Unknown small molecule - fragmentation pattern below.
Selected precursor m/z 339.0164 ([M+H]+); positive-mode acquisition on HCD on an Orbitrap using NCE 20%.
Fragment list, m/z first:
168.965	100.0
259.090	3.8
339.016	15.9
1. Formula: C14H15BrN2OS
2. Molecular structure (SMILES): CCc1c(C)[nH]c(SCc2ccc(Br)cc2)nc1=O
